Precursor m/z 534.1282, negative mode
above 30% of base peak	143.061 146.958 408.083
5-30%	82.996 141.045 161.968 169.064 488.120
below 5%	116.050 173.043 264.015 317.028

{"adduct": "[M+HCOO]-", "formula": "C25H23N5O2S2", "fragments": "488.120 C25H22N5O2S2-, 146.958 C4H3O2S2-, 82.996 C4H3S-", "class": "Benzodiazepines / 1,4-benzodiazepines", "groups": "aniline nitrogen, nitrile, sulfonamide, benzene ring, thiophene, imidazole", "smiles": "N#Cc1ccc2c(c1)CN(S(=O)(=O)c1cccs1)C(Cc1ccccc1)CN2Cc1cnc[nH]1", "instrument": "Orbitrap ID-X", "collision_energy": "stepped or merged NCE 15/20/60"}
